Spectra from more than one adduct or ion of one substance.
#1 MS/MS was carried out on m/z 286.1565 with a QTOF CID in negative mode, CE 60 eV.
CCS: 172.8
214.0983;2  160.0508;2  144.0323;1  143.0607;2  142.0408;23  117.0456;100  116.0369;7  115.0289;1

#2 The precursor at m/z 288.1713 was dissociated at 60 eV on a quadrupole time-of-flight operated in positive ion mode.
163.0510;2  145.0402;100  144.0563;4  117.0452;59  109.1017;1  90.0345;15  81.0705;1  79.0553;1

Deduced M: 287.1638 from 286.1565 as [M-H]-, 287.1640 from 288.1713 as [M+H]+.
Formula	C16H21N3O2
Fragments	from the [M+H]+ precursor, 145.0402 C8H5N2O+; 144.0563 C8H6N3+; 117.0452 C7H5N2+; 90.0345 C6H4N+
Smiles	CC1(C)CC(NC(=O)c2c[nH]c3cccnc23)C(C)(C)O1
